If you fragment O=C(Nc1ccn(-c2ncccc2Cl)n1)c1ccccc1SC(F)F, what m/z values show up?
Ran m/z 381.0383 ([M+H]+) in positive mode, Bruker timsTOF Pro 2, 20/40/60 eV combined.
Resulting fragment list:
111.9955 15
137.0064 31
205.0283 100
225.0347 59
313.0318 18
341.0262 23
361.0327 15
381.0388 31
